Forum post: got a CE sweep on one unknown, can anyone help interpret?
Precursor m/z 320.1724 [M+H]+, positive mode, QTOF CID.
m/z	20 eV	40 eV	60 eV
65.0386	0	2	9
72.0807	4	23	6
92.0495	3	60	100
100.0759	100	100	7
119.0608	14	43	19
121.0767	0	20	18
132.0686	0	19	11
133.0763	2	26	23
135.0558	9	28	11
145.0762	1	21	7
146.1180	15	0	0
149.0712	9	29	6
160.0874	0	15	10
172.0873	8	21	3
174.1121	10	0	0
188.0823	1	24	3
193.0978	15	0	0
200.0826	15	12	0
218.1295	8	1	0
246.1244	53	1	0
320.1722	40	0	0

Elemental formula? C15H21N5O3. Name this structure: 1-(2,2-diethoxyethyl)-N-(4-methylpyridin-2-yl)-1H-1,2,3-triazole-4-carboxamide. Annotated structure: CCOC(Cn1cc(C(=O)Nc2cc(C)ccn2)nn1)OCC.
